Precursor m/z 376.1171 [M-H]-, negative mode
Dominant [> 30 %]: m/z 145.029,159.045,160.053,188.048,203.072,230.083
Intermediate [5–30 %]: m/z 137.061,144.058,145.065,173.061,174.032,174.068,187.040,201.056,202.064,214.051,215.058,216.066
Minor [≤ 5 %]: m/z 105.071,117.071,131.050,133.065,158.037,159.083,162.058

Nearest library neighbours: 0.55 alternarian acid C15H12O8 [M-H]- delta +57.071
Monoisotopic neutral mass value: 377.1239
Possible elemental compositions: C20H18F3NO3 (+1.3 ppm), C18H18ClF2N5 (+6.6 ppm), C13H23F4N3OS2 (+6.7 ppm); 106 CHNOPSFCl formulas within 10 ppm
Formula: C20H18F3NO3
Deduced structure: CCc1cc2c(CN(C)Cc3cc(F)c(F)c(F)c3)cc(=O)oc2cc1O
Instrument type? Bruker timsTOF Pro 2
Which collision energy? 60 eV
Collision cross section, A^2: 188.6
